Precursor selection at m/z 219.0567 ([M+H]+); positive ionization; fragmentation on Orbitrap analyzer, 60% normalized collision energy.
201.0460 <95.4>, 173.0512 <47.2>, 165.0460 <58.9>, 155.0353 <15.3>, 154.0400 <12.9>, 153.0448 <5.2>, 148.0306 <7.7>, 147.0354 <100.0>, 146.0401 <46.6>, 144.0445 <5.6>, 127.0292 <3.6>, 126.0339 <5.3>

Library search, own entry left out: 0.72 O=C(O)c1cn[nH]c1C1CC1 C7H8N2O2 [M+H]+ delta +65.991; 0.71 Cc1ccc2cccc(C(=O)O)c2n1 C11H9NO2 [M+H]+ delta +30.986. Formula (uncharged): C11H7FN2O2. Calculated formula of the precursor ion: C11H8FN2O2+. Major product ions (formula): 201.0460 C11H6FN2O+, 173.0512 C10H6FN2+, 153.0448 C10H5N2+. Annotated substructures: carboxylic acid, benzene ring, pyrimidine, aryl fluoride. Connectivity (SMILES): c1cnc(-c2cccc(F)c2C(=O)O)nc1.
